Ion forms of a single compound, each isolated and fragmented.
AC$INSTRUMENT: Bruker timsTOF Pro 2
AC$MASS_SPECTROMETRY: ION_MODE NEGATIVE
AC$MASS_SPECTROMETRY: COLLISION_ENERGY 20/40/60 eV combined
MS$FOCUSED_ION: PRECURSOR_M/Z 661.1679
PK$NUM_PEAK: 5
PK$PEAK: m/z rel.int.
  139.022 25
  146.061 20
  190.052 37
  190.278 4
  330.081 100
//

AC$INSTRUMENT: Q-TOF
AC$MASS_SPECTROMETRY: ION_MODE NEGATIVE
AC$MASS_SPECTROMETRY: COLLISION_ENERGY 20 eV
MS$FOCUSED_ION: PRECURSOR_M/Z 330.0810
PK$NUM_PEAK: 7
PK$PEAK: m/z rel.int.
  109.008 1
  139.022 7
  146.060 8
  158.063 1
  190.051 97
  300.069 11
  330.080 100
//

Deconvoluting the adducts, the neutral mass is 331.0876 from 661.1679 as [2M-H]-, 331.0883 from 330.0810 as [M-H]-.
What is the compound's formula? C17H17NO4S. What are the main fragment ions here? from the [M-H]- precursor, 300.069 C16H14NO3S-, 190.051 C10H8NO3-, 146.060 C9H8NO-, 139.022 C7H7OS-. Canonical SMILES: O=C(O)CCc1ccc(NC(=O)c2cc3c(s2)CCOC3)cc1.
